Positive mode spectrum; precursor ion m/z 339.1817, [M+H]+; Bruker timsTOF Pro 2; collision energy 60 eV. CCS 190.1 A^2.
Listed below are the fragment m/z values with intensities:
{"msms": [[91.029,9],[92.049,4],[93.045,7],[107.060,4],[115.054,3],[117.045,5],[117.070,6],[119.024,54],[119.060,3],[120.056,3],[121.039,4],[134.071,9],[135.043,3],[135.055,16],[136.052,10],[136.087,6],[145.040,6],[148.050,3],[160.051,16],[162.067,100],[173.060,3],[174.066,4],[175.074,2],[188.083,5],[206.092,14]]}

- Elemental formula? C19H22N4O2
- Translate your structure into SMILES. C(=O)(Nc1ccc(N2CCOCC2)nc1)NC1CCc2ccccc21
